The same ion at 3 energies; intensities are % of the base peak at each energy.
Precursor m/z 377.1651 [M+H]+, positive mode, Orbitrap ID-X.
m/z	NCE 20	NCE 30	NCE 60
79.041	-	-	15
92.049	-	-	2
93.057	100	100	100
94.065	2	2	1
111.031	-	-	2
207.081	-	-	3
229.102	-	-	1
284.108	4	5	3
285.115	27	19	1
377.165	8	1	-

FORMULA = C26H20N2O
SMILES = c1(CC2(Cc3ccncc3)c3ccccc3C(=O)c3ccccc32)ccncc1
